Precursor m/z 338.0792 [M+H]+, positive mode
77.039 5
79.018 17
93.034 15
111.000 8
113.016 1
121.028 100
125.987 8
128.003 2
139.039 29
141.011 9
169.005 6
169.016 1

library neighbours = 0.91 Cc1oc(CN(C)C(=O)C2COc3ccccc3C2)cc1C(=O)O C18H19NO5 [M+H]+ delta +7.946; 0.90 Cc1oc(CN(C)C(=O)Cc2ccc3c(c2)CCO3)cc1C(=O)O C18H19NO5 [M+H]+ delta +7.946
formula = C16H16ClNO5
fragments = 141.011 C7H6ClO+, 139.039 C7H7O3+, 121.028 C7H5O2+, 93.034 C6H5O+, 79.018 C5H3O+
diagnostic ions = 77.039 = phenyl
smiles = c1c(C(=O)N(C)Cc2cc(C(=O)O)c(C)o2)ccc(Cl)c1OC
name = 5-{[1-(4-chloro-3-methoxyphenyl)-N-methylformamido]methyl}-2-methylfuran-3-carboxylic acid
instrument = Bruker timsTOF Pro 2
collision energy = 60 eV
ccs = 181.2
